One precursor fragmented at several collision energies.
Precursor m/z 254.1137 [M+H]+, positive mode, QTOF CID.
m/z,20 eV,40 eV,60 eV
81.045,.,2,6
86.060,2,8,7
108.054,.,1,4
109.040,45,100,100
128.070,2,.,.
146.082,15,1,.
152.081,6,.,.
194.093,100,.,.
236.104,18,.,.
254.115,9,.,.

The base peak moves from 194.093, C9H12N3O2+, at the lowest energy to 109.040, C5H5N2O+, at the highest.
1. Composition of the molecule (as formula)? C11H15N3O4
2. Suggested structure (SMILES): Cc1cn[nH]c1C(=O)N1CCOCC1CC(=O)O
3. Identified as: 2-[4-(4-methyl-1H-pyrazole-3-carbonyl)morpholin-3-yl]acetic acid
